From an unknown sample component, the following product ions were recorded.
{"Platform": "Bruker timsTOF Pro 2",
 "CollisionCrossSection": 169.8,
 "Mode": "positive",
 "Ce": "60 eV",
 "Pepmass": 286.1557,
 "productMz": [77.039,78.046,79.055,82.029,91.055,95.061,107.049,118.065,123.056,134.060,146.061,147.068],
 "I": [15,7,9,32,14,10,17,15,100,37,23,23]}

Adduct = [M+H]+
Formula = C16H19N3O2
Smiles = n1(C)cc(C(=O)N2CC(C)Oc3cc(C)ccc32)c(C)n1
Name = 4-(1,3-dimethyl-1H-pyrazole-4-carbonyl)-2,7-dimethyl-3,4-dihydro-2H-1,4-benzoxazine
